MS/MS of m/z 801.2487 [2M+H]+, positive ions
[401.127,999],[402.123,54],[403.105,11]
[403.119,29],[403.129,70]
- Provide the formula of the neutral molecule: C19H20N4O4S
- MS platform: Bruker timsTOF Pro 2
- Which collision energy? 20 eV
- Collision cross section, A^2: 272.9
